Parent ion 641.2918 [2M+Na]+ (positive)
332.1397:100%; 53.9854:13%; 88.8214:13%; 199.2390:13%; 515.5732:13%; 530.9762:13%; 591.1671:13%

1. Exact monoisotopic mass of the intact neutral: 309.1511
2. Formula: C15H23N3O2S
3. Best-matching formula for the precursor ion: C30H46N6NaO4S2+
4. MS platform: Bruker timsTOF Pro 2
5. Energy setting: 40 eV
6. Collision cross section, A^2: 238.2
